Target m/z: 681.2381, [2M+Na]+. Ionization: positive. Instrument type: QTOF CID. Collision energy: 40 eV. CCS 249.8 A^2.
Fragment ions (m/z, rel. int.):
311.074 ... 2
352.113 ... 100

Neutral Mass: 329.1239
Formula: C16H18F3NO3
